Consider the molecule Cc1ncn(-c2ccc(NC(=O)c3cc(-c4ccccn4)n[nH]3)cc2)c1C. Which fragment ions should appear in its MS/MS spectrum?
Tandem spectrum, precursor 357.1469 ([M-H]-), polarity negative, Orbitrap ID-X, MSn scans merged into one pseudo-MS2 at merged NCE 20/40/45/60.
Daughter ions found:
41.9981 / 9.2
116.0506 / 6.8
141.0459 / 5.9
144.0566 / 100.0
195.0801 / 14.4
210.1037 / 47.5
212.0829 / 6.7
357.1466 / 64.4
